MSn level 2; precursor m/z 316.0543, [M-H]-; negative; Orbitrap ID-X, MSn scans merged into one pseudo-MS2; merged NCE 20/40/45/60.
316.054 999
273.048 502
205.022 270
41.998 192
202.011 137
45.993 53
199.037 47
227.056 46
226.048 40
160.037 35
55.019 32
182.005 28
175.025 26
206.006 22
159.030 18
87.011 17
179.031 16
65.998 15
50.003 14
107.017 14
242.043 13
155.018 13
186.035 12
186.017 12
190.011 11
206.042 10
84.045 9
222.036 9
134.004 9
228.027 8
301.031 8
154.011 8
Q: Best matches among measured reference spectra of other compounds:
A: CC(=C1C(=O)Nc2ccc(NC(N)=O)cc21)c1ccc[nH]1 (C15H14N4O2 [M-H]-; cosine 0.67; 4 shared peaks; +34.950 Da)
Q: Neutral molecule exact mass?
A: 317.0623
Q: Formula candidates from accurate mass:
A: C10H15N5O3S2 (-0.2 ppm), C7H11ClF3N7O2 (+0.3 ppm), C10H21ClNO4PS (-0.5 ppm), C12H10F3N3O4 (-2.4 ppm), C11H13F5NO2P (+3.7 ppm); 33 CHNOPSFCl formulas within 5 ppm
Q: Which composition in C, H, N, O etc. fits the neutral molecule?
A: C12H10F3N3O4
Q: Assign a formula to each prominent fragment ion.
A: 273.048 C11H8F3N2O3-; 227.056 C11H8F3NO-; 226.048 C11H7F3NO-; 45.993 NO2-; 41.998 CNO-
Q: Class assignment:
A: Imidazolidines
Q: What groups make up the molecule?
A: imide; nitro; urea; benzene ring; trifluoromethyl
Q: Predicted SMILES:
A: CC1(C)NC(=O)N(c2ccc([N+](=O)[O-])c(C(F)(F)F)c2)C1=O
Q: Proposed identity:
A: nilutamide
